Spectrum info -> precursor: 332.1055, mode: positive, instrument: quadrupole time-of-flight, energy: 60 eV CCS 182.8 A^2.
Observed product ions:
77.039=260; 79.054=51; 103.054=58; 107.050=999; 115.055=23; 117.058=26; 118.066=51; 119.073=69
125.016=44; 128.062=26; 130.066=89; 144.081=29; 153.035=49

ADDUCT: [M+H]+
FORMULA: C18H18ClNO3
SMILES: O=C(Cc1ccc(O)cc1)N1CCOC(c2ccc(Cl)cc2)C1
